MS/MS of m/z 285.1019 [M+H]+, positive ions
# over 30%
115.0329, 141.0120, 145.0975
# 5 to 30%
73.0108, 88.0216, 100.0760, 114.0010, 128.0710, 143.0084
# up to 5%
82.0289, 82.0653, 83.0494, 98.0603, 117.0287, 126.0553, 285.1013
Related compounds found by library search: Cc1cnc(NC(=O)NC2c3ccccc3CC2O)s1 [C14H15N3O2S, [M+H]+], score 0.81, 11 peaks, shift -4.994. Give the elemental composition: C11H16N4O3S. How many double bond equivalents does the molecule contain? 6. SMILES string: O=C(N)C1CCC(CNC(=O)Nc2nc(C)cs2)O1. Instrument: Bruker timsTOF Pro 2. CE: stepped 20/40/60 eV. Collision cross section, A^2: 158.7.
